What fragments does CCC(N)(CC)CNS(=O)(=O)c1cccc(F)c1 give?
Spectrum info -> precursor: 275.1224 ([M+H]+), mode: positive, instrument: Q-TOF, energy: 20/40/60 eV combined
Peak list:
74.015	7	C6H2+
75.023	17	C6H3+
83.086	12	C6H11+
84.081	2	C5H10N+
95.030	100	C6H4F+
98.097	2	C6H12N+
99.105	3	C6H13N+
123.036	3
158.992	30	C6H4FO2S+
188.018	58	C7H7FNO2S+
190.015	4
216.049	4	C9H11FNO2S+
258.096	22	C12H17FNO2S+
275.122	5	C12H20FN2O2S+
